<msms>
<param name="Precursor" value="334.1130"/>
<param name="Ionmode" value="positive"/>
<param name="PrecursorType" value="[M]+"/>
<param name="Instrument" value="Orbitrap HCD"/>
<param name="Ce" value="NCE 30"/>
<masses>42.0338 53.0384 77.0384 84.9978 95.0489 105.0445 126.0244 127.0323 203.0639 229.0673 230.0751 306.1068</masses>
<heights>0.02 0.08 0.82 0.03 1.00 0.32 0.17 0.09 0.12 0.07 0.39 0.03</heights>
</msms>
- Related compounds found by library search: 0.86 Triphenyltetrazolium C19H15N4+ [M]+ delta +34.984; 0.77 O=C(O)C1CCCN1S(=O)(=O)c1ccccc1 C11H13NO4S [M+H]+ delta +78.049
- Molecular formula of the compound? C18H16N5S+
- Class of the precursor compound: Organoheterocyclic compounds > Azoles > Tetrazoles
- Best-matching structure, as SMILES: n1c(-[n+]2nc(-c3ccccc3)nn2-c2ccccc2)sc(C)c1C
- Library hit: Thiazolyl Blue cation
